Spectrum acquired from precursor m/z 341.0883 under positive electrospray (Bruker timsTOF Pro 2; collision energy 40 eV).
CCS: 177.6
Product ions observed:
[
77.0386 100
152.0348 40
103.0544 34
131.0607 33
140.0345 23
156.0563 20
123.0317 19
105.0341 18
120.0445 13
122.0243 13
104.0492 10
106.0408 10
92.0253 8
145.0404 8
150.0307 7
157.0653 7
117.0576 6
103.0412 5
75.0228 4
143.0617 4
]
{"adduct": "[M+H]+", "neutral_mass": "340.0808", "precursor_ion": "C16H13N4O5+", "fragments": "156.0563 C9H6N3+, 152.0348 C7H6NO3+, 140.0345 C6H6NO3+, 105.0341 C7H5O+, 77.0386 C6H5+", "diagnostic_ions": "77.0386 = phenyl", "formula": "C16H12N4O5", "rdbe": "13", "groups": "amide; nitro; benzene ring", "smiles": "O=C(COc1ccc([N+](=O)[O-])cc1)Nc1nonc1-c1ccccc1"}
